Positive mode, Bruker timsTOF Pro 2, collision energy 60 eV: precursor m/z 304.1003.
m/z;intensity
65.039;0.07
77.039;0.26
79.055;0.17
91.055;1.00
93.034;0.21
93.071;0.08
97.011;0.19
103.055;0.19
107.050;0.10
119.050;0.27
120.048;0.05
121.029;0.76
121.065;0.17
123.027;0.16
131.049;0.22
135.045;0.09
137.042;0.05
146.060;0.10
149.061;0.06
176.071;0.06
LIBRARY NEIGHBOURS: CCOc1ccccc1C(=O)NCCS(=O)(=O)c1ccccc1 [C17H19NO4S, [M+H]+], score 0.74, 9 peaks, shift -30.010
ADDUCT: [M+H]+
NEUTRAL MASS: 303.0929
CANDIDATE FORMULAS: C16H17NO3S (+0.4 ppm), C9H17N7OS2 (-1.9 ppm), C9H14FN7O2S (+5.4 ppm), C10H19F2NO5S (-7.2 ppm); 46 CHNOPSFCl formulas within 10 ppm
FORMULA: C16H17NO3S
FRAGMENTS: 131.049 C9H7O+; 121.029 C7H5O2+; 119.050 C8H7O+; 91.055 C7H7+; 77.039 C6H5+
SMILES: O=C(O)c1ccccc1OCCN1CCc2sccc2C1
